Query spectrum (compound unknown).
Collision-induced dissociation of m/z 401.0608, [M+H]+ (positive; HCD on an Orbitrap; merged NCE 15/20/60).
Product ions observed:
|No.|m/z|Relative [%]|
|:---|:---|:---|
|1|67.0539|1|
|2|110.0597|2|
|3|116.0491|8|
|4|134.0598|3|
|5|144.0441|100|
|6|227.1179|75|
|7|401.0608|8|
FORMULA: C18H17BrN4O2
SMILES: O=C(c1cc2ccccn2c1)N1CCCC(Oc2ncc(Br)cn2)C1
